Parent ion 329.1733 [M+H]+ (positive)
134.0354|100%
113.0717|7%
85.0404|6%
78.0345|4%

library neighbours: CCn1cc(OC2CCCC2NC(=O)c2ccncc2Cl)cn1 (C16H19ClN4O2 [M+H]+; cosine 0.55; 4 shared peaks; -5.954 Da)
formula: C16H20N6O2
fragments: 134.0354 C6H4N3O+; 113.0717 C5H9N2O+; 85.0404 C3H5N2O+; 78.0345 C5H4N+
smiles: CCn1cc(OC2CCCC2NC(=O)c2cnn(C)c2C#N)cn1
instrument: Bruker timsTOF Pro 2
collision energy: 60 eV
